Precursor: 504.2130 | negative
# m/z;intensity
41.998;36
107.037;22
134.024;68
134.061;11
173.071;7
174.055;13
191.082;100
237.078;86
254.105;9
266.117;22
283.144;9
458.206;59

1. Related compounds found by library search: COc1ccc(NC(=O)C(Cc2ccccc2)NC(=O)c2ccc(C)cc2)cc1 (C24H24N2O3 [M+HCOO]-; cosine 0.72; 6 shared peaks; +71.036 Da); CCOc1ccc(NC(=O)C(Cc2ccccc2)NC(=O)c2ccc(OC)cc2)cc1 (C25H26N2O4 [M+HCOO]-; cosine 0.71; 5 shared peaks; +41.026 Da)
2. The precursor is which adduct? [M+HCOO]-
3. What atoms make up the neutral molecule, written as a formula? C27H29N3O4
4. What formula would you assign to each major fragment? 458.206 C27H28N3O4-; 191.082 C10H11N2O2-; 134.024 C7H4NO2-
5. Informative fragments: 41.998 = cyanate
6. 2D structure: CCOc1ccc(NC(=O)C(Cc2ccccc2)NC(=O)CNC(=O)c2ccc(C)cc2)cc1
7. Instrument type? Orbitrap ID-X, MSn scans merged into one pseudo-MS2
8. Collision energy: stepped or merged NCE 15/20/40/60
